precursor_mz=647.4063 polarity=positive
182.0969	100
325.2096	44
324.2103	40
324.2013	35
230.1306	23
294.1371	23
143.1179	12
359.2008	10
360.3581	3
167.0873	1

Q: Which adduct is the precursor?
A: [2M+H]+
Q: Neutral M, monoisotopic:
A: 323.1998
Q: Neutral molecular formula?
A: C20H25N3O
Q: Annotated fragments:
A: 182.0969 C13H12N+; 143.1179 C7H15N2O+
Q: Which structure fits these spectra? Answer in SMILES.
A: CC(NCC(=O)NC1CCCC1)c1ccc(-c2cccnc2)cc1
Q: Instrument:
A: Bruker timsTOF Pro 2
Q: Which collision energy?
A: 20/40/60 eV combined
Q: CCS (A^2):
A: 248.1
